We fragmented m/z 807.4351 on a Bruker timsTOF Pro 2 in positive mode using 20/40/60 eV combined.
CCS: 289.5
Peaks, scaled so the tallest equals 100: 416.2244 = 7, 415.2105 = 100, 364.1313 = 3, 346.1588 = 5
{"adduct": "[2M+Na]+", "formula": "C23H28N4O2", "rdbe": "12", "smiles": "CCNC(=O)C1(NCc2nc3ccccc3n2-c2ccc(OC)cc2)CCCC1"}
